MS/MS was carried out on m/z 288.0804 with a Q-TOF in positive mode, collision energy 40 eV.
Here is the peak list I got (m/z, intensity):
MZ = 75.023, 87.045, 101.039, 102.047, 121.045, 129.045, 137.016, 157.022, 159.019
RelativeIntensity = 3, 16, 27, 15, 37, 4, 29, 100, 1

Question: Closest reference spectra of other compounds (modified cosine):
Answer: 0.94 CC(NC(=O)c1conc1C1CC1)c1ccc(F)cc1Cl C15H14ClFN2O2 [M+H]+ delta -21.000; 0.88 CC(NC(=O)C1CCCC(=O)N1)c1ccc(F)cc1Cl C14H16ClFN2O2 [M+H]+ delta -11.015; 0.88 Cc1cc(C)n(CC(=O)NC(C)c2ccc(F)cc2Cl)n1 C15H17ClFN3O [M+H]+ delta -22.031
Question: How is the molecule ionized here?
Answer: [M+H]+
Question: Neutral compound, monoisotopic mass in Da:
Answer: 287.0724
Question: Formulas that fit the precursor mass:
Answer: C6H15ClFN7OS (0.0 ppm), C13H15ClFNO3 (+2.3 ppm), C16H11F2NO2 (-9.3 ppm); 41 CHNOPSFCl formulas within 10 ppm
Question: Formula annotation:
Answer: C13H15ClFNO3
Question: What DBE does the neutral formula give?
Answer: 6
Question: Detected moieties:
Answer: amide; benzene ring; aryl fluoride; aryl chloride
Question: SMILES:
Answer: CC(NC(=O)C1COCCO1)c1ccc(F)cc1Cl
Question: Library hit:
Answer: N-[1-(2-chloro-4-fluorophenyl)ethyl]-1,4-dioxane-2-carboxamide
